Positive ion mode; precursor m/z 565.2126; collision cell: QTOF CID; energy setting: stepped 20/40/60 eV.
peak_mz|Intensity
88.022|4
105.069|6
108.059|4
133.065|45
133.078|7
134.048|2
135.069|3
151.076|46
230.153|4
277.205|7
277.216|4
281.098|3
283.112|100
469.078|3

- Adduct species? [2M+H]+
- Which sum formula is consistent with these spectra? C13H18N2O3S
- Annotated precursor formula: C26H37N4O6S2+
- Which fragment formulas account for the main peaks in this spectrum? 151.076 C9H11O2+; 133.065 C9H9O+; 105.069 C8H9+
- Key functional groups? amide; alcohol; secondary amine; thioether; benzene ring
- Annotation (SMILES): O=C(NCc1ccccc1OCCO)C1CSCN1
- Putative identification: (4S)-N-{[2-(2-hydroxyethoxy)phenyl]methyl}-1,3-thiazolidine-4-carboxamide
